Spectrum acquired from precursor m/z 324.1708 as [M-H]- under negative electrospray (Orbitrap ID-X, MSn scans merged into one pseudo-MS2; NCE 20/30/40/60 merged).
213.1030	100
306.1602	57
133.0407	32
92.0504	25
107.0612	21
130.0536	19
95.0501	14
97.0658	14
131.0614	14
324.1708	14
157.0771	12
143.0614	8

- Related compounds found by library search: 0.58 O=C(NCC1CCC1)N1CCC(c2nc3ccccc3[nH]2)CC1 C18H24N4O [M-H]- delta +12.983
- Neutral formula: C19H23N3O2
- Write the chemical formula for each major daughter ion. 306.1602 C19H20N3O-, 213.1030 C13H13N2O-, 133.0407 C7H5N2O-, 130.0536 C8H6N2-, 107.0612 C6H7N2-, 97.0658 C6H9O-, 95.0501 C6H7O-, 92.0504 C6H6N-
- Which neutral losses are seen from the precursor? H2O (water) to 306.1602
- Predicted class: Benzenoids > Benzene and substituted derivatives > Anilides
- Compound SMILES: Nc1ccccc1NC(=O)CCCCCC(=O)Nc1ccccc1
